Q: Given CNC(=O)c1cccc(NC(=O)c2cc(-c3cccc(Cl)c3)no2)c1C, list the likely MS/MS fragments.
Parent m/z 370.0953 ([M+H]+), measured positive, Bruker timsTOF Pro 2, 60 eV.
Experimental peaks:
strong (>30%): 104.0499 111.0000 150.0110 178.0060
medium (5-30%): 77.0384 122.9998
CCS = 201.1
